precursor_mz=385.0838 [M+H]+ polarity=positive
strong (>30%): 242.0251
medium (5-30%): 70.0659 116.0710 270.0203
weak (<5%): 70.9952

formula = C17H15F3N2O3S
fragments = 270.0203 C12H7F3NOS+; 116.0710 C5H10NO2+; 70.0659 C4H8N+
diagnostic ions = 70.0659 = pyrrolinium (proline/pyrrolidine immonium)
smiles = O=C(O)C1CCCN1C(=O)Cc1csc(-c2cccc(C(F)(F)F)c2)n1
name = (2R)-1-(2-{2-[3-(trifluoromethyl)phenyl]-1,3-thiazol-4-yl}acetyl)pyrrolidine-2-carboxylic acid
instrument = Bruker timsTOF Pro 2
collision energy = 40 eV
ccs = 183.8
